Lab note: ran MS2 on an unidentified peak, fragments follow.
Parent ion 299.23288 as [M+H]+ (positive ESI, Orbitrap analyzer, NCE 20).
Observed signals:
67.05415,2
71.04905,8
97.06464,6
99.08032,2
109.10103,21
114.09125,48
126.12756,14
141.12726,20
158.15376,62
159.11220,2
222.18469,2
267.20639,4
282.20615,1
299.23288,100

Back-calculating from [M+H]+, 299.23288 - 1.0073 yields a neutral mass of 298.2256 Da.
Candidate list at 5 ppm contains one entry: C16H30N2O3 (-0.1 ppm, RDBE 3).
Assign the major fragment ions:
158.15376 C9H20NO+, loss of C7H11NO2
141.12726 C9H17O+, loss of C7H14N2O2
126.12756 C8H16N+, loss of C8H15NO3
114.09125 C6H12NO+, loss of C10H19NO2
109.10103 C8H13+, loss of C8H18N2O3
97.06464 C6H9O+, loss of C10H22N2O2
71.04905 C4H7O+, loss of C12H24N2O2
Which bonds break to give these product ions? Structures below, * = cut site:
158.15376 *NC1CC(OC)C1(CC)CC
141.12726 *C1CC(OC)C1(CC)CC
126.12756 *NC1CC(*)C1(CC)CC
114.09125 *C(N)C1CCOCC1
Match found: C16H30N2O3 / CCC1(CC)C(NC(=O)C(N)C2CCOCC2)CC1OC
